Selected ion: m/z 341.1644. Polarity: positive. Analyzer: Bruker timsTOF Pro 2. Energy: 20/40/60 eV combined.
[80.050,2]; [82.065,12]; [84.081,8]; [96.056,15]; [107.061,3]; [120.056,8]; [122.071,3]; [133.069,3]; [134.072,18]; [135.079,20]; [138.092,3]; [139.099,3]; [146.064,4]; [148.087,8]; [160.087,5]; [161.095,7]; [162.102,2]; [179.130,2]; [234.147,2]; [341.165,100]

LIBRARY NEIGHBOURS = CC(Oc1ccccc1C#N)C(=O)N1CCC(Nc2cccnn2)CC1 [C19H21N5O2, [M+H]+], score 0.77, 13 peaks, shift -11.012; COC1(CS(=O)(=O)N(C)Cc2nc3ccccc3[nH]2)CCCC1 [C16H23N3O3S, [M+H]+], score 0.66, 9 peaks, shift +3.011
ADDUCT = [M+H]+
CANDIDATE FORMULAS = C13H18F2N8O (-0.1 ppm), C15H24N4O3S (+0.6 ppm), C14H26ClFN2O4 (+1.8 ppm), C15H21FN4O4 (+7.2 ppm); 44 CHNOPSFCl formulas within 10 ppm
FORMULA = C15H24N4O3S
FRAGMENTS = 160.087 C9H10N3+, 148.087 C8H10N3+, 146.064 C6H12NOS+, 134.072 C7H8N3+, 120.056 C6H6N3+, 96.056 C4H6N3+, 84.081 C5H10N+, 82.065 C5H8N+
GROUPS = amide; sulfone; piperidine
SMILES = CCCS(=O)(=O)C(C)C(=O)N1CCC(Nc2cccnn2)CC1
